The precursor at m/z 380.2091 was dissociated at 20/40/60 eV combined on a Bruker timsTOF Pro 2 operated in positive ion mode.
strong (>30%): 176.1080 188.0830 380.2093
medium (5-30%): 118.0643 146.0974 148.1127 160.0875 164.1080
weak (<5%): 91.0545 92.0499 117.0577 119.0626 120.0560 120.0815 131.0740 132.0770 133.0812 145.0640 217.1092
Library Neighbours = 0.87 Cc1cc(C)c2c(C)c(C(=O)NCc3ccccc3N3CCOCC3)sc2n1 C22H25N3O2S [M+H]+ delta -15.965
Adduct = [M+H]+
Candidate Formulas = C21H25N5O2 (+2.6 ppm), C16H23F2N9 (-6.9 ppm), C14H30FN7S2 (+7.9 ppm); 43 CHNOPSFCl formulas within 10 ppm
Formula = C21H25N5O2
Smiles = c1(C(=O)NCc2ccccc2N2CCOCC2)cc2c(C)nn(C)c2nc1C
